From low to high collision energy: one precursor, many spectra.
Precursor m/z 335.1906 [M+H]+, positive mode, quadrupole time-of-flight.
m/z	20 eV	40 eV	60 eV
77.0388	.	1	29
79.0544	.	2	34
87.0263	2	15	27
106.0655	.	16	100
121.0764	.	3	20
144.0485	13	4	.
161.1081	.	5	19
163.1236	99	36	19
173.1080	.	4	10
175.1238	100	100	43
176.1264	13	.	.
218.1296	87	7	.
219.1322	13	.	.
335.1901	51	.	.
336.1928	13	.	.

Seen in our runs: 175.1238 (C11H15N2+) tops the low-energy scan, 106.0655 (C7H8N+) tops the high-energy scan.
Main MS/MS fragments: 218.1296 C12H16N3O+; 175.1238 C11H15N2+; 163.1236 C10H15N2+; 161.1081 C10H13N2+; 144.0485 C6H10NOS+; 121.0764 C7H9N2+; 106.0655 C7H8N+; 87.0263 C4H7S+. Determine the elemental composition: C17H26N4OS. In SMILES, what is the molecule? Cc1ccc(CNC(=O)N(C)C2CCSC2)c(N2CCCC2)n1.
